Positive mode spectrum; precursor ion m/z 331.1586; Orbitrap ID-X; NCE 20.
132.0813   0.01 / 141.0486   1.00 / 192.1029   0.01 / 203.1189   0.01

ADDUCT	[M+H]+
NEUTRAL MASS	330.1514
CANDIDATE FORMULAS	C17H22N4OS (-0.3 ppm), C17H28ClO2P (-0.7 ppm), C9H24ClFN8S (-1.2 ppm), C12H22F4N4S (+3.6 ppm), C14H28F2O2S2 (+4.4 ppm); 24 CHNOPSFCl formulas within 5 ppm
FORMULA	C17H22N4OS
RDBE	9
GROUPS	amide, tertiary amine, benzene ring, thiazole
SMILES	CNC(=O)C1Cc2ccccc2CN1Cc1cnc(N(C)C)s1
